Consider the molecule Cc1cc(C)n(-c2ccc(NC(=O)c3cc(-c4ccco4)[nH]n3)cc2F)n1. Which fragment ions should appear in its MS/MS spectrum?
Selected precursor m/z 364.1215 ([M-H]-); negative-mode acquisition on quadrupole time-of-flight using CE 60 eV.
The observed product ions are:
65.0125 (2, C3HN2-), 65.0155 (15), 74.0032 (4), 91.0305 (3), 92.0144 (100), 105.0460 (46, C6H5N2-), 133.0410 (41, C7H5N2O-), 134.0491 (3), 141.0433 (2), 143.0602 (9), 162.0586 (5), 169.0646 (9), 182.0728 (4, C11H8N3-), 184.0901 (5), 189.0690 (3), 189.0726 (7), 193.0651 (17), 204.0924 (4, C11H11FN3-), 213.0695 (3), 228.0977 (10)
Ion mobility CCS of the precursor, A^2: 197.0
